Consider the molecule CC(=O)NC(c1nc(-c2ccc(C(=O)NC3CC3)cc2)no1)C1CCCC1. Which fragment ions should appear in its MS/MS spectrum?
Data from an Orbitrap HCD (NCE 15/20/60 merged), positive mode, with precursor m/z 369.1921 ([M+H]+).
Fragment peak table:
strong (>30%): 98.096 130.029 140.107 312.135
medium (5-30%): 81.070 96.081 120.044 130.040 145.040 173.035 202.098 369.192
weak (<5%): 43.018 69.070 79.054 146.024 168.102 173.059 270.124 327.182
